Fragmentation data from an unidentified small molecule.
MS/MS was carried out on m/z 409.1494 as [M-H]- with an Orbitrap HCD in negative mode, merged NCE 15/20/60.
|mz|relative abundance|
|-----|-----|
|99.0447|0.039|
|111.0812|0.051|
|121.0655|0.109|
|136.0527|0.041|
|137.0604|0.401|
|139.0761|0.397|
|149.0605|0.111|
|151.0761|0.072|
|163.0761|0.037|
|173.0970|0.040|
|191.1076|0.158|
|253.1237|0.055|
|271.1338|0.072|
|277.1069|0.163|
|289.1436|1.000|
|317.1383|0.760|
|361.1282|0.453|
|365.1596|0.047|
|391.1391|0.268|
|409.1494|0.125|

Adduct [M-H]- -> M = 409.1494 + 1.0073 = 410.1567 Da
Only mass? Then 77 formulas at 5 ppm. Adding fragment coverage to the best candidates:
C14H27N4O8P +0.1 ppm, 100%
C19H21F3N4O3 +0.2 ppm, 100%
C21H27FO5S +0.9 ppm, 100%
C20H26O9 -2.5 ppm, 100%
Equal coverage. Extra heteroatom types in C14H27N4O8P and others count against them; C20H26O9 stands (-2.5 ppm, RDBE 8).
With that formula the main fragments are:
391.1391 C20H23O8-, loss of water (H2O)
361.1282 C19H21O7-, loss of CH4O2
317.1383 C18H21O5-, loss of C2H4O4
289.1436 C17H21O4-, loss of C3H4O5
277.1069 C15H17O5-, loss of C5H8O4
191.1076 C12H15O2-, loss of C8H10O7
149.0605 C9H9O2-, loss of C11H16O7
139.0761 C8H11O2-, loss of C12H14O7
137.0604 C8H9O2-, loss of C12H16O7
Bond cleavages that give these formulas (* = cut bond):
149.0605 *CC1C(C)=CC(=O)C(O)C1(*)C
139.0761 *C1C(C)=CC(=O)C(O)C1(*)C
137.0604 *C1C(C)=CC(=O)C(O)C1(*)C
On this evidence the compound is 13,21-dihydroeurycomanone (C20H26O9), SMILES O=C1OC2CC3C(C)=CC(=O)C(O)C3(C)C3C4(O)OCC23C(O)(C1O)C(C)C4O.
Metabolite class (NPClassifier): Terpenoids > Triterpenoids > Quassinoids
